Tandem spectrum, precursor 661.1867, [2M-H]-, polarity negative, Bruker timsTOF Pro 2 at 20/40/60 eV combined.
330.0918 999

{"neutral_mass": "331.0975", "formula": "C18H18ClNO3", "rdbe": "10"}
